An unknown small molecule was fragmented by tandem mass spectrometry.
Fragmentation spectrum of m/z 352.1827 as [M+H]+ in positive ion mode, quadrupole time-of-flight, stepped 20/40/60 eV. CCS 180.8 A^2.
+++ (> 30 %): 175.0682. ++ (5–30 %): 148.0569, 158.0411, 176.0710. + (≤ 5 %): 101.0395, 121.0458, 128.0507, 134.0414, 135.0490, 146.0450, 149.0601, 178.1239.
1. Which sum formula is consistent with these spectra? C21H22FN3O
2. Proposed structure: Fc1ccc(-c2n[nH]cc2CNCC2CCOC2c2ccccc2)cc1
